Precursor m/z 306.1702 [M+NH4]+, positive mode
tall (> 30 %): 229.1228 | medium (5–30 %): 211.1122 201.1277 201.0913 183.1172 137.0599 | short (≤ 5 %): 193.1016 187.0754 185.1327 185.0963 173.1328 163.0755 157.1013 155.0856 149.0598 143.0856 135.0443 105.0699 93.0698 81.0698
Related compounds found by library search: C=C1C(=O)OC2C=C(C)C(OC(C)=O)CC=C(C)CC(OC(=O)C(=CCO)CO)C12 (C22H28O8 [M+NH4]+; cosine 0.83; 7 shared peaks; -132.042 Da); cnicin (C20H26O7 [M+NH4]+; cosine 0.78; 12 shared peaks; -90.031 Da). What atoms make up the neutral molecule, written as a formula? C17H20O4. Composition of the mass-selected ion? C17H24NO4+. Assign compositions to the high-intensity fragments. 229.1228 C15H17O2+; 201.1277 C14H17O+; 201.0913 C13H13O2+; 183.1172 C14H15+; 137.0599 C8H9O2+. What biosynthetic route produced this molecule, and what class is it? Terpenoids; Sesquiterpenoids. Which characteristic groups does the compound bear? ester; lactone. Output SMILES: C=C1C(=O)OC2C1CCC(=C)C1CC(OC(C)=O)C(=C)C12. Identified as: Zaluzanin D. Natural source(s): Zaluzania triloba, Zaluzania angusta. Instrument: Orbitrap ID-X. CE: 20% (normalized).
